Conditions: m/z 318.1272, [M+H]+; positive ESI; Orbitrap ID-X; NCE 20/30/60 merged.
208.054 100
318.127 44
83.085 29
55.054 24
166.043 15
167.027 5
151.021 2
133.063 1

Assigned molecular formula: C16H19N3O2S. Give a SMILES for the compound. CC(=O)Nc1ccc2nc(NC(=O)C3CCCCC3)sc2c1.
